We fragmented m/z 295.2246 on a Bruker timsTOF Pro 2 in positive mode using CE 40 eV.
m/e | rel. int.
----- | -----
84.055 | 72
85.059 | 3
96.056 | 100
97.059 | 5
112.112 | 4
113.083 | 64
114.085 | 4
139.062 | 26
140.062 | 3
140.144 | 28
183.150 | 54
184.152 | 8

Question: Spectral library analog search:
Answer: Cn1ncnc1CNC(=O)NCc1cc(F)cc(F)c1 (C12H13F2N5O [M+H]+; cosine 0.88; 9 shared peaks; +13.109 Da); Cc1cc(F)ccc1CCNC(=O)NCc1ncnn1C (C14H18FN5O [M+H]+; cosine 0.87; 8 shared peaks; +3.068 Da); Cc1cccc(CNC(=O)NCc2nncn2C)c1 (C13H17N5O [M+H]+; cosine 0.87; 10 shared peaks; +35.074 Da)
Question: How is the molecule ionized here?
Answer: [M+H]+
Question: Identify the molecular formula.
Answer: C14H26N6O
Question: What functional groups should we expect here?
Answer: tertiary amine, urea, piperidine
Question: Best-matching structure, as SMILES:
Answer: CCN1CCC(CCNC(=O)NCc2ncnn2C)CC1
Question: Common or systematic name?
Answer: 1-[2-(1-ethylpiperidin-4-yl)ethyl]-3-[(1-methyl-1H-1,2,4-triazol-5-yl)methyl]urea
